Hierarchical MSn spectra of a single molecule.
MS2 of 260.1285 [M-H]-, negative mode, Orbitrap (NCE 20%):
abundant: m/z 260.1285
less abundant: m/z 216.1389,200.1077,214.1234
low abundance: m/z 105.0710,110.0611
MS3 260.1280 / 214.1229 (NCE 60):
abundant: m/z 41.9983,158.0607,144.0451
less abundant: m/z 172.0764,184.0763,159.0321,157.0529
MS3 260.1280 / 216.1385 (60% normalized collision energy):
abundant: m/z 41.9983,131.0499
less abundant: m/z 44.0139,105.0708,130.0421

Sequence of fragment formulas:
C15H18NO3-, minus CH2O2 gives C14H16NO-
C15H18NO3-, minus CO2 gives C14H18NO-
Candidate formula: C15H19NO3
Structure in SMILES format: Cc1cccc(C(=O)N2CCCCC2C(=O)O)c1C
Name: 1-(2,3-DIMETHYLBENZOYL)PIPERIDINE-2-CARBOXYLIC ACID
